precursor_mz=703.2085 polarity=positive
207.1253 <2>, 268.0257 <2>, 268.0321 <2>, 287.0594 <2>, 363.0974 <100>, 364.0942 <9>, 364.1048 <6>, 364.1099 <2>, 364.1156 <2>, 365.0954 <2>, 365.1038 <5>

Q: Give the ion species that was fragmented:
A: [2M+Na]+
Q: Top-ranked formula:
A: C15H20N2O5S
Q: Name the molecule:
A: N-[(1,3-dioxan-2-yl)methyl]-3-[(prop-2-en-1-yl)sulfamoyl]benzamide
Q: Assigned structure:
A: C=CCNS(=O)(=O)c1cccc(C(=O)NCC2OCCCO2)c1
Q: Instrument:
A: Bruker timsTOF Pro 2
Q: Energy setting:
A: 60 eV
Q: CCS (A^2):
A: 241.0
